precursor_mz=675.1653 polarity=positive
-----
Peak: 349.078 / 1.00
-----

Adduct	[2M+Na]+
Formula	C15H13F3N2O3
Instrument	Bruker timsTOF Pro 2
Collision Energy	stepped 20/40/60 eV
Ccs	237.9
